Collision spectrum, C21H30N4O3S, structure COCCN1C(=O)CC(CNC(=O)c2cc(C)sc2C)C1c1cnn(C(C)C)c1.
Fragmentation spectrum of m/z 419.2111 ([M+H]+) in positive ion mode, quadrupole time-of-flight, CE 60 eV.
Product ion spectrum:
strong (>30%) at m/z 107.0610, 119.0612, 139.0219, 147.0559.
medium (5-30%) at m/z 80.0504, 94.0659, 96.0449, 104.0502, 111.0272, 121.0767, 135.0558, 149.1080, 154.0867, 161.1079, 178.0984, 190.0980.
CCS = 203.3
